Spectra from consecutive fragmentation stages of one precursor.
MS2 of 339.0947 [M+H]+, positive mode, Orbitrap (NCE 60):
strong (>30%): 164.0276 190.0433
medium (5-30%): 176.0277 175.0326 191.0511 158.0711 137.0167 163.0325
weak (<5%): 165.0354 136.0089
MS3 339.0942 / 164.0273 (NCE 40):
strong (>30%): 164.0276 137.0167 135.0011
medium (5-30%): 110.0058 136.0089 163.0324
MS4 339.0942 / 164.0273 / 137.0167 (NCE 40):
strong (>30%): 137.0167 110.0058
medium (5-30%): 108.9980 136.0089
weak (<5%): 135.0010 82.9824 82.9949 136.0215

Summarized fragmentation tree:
C14H19N4O2S2+, minus C7H13NO2S gives C7H6N3S+, minus CHN gives C6H5N2S+
Q: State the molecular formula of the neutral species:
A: C14H18N4O2S2
Q: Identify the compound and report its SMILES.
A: CN(CC1CN(c2ncnc3ccsc23)C1)S(=O)(=O)C1CC1
Q: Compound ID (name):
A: N-methyl-N-[(1-{thieno[3,2-d]pyrimidin-4-yl}azetidin-3-yl)methyl]cyclopropanesulfonamide
